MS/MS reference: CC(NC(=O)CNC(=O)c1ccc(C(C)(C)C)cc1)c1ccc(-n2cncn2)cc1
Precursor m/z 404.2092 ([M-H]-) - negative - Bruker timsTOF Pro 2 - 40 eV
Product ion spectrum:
118.0543/8  133.1013/10(C10H13-)  143.0613/46(C9H7N2-)  144.0568/86(C8H6N3-)  171.0662/14(C9H7N4-)  176.1074/43(C11H14NO-)  190.1235/59(C12H16NO-)  198.0537/19  210.0779/11(C11H8N5-)  213.0776/8(C11H9N4O-)  214.1127/9  216.1022/50(C13H14NO2-)  216.1104/10  270.0986/26(C13H12N5O2-)  335.1666/29  404.2095/100(C23H26N5O2-)
